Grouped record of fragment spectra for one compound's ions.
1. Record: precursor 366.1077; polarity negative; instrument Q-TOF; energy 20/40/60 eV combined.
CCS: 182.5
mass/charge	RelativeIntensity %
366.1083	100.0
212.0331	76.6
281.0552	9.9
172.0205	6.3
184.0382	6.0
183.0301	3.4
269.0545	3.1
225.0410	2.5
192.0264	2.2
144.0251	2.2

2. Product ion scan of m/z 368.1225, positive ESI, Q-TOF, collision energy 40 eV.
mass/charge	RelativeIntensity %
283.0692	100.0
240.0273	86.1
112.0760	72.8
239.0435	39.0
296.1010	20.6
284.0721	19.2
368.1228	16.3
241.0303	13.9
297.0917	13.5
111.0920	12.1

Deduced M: 367.1150 from 366.1077 as [M-H]-, 367.1152 from 368.1225 as [M+H]+.
Q: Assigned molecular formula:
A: C17H16F3N3O3
Q: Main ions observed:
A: from the [M-H]- precursor, 281.0552 C13H8F3N2O2-, 212.0331 C10H5F3NO-, 184.0382 C9H5F3N-, 183.0301 C9H4F3N-, 172.0205 C10H3FNO-
Q: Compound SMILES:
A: c1cc(C(F)(F)F)cc2[nH]c(=O)c(C(=O)N3CCC(=O)N(C)CC3)cc12
